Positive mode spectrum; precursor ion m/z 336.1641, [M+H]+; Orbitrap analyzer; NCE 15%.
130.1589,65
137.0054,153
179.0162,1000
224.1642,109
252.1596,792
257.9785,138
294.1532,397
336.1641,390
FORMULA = C18H25NO3S
FRAGMENTS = 294.1532 C16H24NO2S+; 252.1596 C14H22NO3+; 224.1642 C13H22NO2+; 179.0162 C9H7O2S+; 137.0054 C7H5OS+; 130.1589 C8H20N+
NAME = 4-acetyl-1-(2-ethylhexyl)-3-hydroxy-5-(2-thienyl)-1,5-dihydro-2H-pyrrol-2-one
SMILES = CCCCC(CC)CN1C(=O)C(O)=C(C(C)=O)C1c1cccs1
